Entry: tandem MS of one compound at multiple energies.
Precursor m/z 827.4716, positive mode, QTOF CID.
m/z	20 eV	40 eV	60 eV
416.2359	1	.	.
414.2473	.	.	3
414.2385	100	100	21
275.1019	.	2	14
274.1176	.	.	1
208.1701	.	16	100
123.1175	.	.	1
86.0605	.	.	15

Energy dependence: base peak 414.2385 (C23H32N3O4+) at low CE -> 208.1701 (C13H22NO+) at high CE.
Adduct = [2M+H]+
Fragments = 414.2385 C23H32N3O4+; 275.1019 C14H15N2O4+; 208.1701 C13H22NO+; 86.0605 C4H8NO+
Formula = C23H31N3O4
Smiles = COc1cc2ncn(CCCC(=O)NC(C)C3CC4CCC3C4)c(=O)c2cc1OC
